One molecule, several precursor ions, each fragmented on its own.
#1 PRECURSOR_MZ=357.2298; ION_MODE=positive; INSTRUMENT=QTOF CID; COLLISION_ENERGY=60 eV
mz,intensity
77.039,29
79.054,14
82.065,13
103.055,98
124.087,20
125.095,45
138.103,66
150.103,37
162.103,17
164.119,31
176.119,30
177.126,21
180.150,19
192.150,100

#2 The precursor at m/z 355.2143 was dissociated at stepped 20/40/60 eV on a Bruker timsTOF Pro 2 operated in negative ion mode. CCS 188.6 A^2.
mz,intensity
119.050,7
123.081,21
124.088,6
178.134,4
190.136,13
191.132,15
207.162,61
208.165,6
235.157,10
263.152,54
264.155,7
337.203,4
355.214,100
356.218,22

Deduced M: 356.2225 from 357.2298 as [M+H]+; 356.2216 from 355.2143 as [M-H]-.
1. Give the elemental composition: C20H28N4O2
2. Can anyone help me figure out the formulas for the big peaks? from the [M-H]- precursor, 263.152 C13H19N4O2-, 207.162 C11H19N4-, 191.132 C10H15N4-, 190.136 C11H16N3-, 123.081 C8H11O-
3. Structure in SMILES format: C1CN(C(=O)C(O)Cc2ccccc2)CCC1Cc1n[nH]c(C(C)C)n1
